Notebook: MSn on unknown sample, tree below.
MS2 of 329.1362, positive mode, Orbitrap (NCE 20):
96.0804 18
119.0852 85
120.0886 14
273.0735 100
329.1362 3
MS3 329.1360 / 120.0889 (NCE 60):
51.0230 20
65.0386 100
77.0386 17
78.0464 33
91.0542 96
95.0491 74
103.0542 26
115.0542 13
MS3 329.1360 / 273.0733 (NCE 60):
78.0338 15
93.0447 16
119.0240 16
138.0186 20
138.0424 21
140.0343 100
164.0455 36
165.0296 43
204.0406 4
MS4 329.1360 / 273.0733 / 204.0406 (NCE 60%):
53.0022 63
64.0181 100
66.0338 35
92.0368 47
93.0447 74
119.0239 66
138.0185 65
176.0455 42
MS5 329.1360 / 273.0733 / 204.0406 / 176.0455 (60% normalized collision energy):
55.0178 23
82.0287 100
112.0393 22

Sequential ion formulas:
C15H17N6O3+, minus C4H8 gives C11H9N6O3+, minus C2H3N3 gives C9H6N3O3+, minus CO gives C8H6N3O2+
Name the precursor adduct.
[M+H]+
What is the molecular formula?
C15H16N6O3
Structure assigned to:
IOX4
Predicted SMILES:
CC(C)(C)OC(=O)c1ccc(-n2[nH]cc(-n3ccnn3)c2=O)nc1
